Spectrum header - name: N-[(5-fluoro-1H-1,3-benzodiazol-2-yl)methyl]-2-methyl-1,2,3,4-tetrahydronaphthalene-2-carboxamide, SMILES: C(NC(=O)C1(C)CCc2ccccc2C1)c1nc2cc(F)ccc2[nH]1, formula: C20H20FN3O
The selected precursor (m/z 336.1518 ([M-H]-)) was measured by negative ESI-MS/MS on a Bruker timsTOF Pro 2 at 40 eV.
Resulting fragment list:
mz:135.037 int:46 [C7H4FN2-]
mz:143.086 int:8 [C11H11-]
mz:148.043 int:4 [C8H5FN2-]
mz:164.063 int:20 [C8H7FN3-]
mz:165.047 int:28
mz:188.108 int:100 [C12H14NO-]
mz:336.153 int:83 [C20H19FN3O-]
